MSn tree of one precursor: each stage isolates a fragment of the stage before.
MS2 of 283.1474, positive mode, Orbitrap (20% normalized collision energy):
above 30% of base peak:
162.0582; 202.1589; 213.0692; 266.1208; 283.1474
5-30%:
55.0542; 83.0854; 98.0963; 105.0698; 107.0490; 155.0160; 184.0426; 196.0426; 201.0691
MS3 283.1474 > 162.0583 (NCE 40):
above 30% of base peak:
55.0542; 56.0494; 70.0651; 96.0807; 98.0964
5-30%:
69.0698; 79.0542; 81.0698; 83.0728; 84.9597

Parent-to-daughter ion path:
C14H23N2O2S+ -(C8H11N)-> C6H12NO2S+
Precursor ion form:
[M+H]+
Formula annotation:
C14H22N2O2S
Give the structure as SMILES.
CC1CCCCN1S(=O)(=O)c1ccc(CCN)cc1
